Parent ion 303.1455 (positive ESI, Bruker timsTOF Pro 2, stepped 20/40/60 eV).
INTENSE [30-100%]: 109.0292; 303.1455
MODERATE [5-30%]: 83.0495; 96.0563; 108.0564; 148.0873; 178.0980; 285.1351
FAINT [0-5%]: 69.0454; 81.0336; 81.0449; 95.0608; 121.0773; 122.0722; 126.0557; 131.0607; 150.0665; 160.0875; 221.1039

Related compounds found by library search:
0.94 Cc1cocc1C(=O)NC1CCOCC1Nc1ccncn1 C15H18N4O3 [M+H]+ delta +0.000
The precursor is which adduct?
[M+H]+
Formulas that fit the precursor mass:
C15H18N4O3 (+1.1 ppm), C9H20F2N4O5 (-6.5 ppm), C13H15FN8 (-7.1 ppm); 33 CHNOPSFCl formulas within 10 ppm
What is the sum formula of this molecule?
C15H18N4O3
Label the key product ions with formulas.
285.1351 C15H17N4O2+, 178.0980 C9H12N3O+, 109.0292 C6H5O2+, 108.0564 C5H6N3+, 96.0563 C4H6N3+
So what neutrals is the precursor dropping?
H2O (water) to 285.1351
Substructures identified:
amide; furan; pyrimidine
Predicted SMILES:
Cc1ccoc1C(=O)NC1CCOCC1Nc1ccncn1
